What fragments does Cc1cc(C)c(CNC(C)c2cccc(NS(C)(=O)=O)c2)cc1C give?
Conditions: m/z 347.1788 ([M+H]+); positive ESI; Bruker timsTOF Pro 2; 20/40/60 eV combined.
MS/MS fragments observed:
{"peak_list": [[91.055, 5, "C7H7+"], [105.070, 9, "C8H9+"], [117.070, 3, "C9H9+"], [118.078, 3, "C9H10+"], [133.102, 100, "C10H13+"]]}
CCS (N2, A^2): 187.8
